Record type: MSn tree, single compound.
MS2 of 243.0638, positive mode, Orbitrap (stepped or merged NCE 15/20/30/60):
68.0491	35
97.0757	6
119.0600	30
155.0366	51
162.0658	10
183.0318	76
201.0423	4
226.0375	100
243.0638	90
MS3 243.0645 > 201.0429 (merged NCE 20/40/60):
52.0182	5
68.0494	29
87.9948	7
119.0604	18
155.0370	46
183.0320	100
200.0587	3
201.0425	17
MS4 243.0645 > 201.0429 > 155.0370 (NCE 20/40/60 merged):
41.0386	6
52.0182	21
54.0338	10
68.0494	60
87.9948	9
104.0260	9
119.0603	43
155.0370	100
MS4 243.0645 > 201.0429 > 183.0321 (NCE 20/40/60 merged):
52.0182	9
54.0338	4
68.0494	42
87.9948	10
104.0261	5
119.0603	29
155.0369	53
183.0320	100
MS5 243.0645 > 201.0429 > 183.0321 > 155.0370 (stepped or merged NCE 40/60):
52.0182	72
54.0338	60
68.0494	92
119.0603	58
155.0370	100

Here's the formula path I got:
C9H12ClN4O2+ -(CH2N2)-> C8H10ClN2O2+ -(CH2O2)-> C7H8ClN2+
C9H12ClN4O2+ -(CH2N2)-> C8H10ClN2O2+ -(H2O)-> C8H8ClN2O+ -(CO)-> C7H8ClN2+
- What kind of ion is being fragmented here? [M+H]+
- Empirical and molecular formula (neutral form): C9H11ClN4O2
- Candidate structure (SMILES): Clc1c(O)nc(O)nc1CN1CCCC1=N
- Compound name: Tipiracil
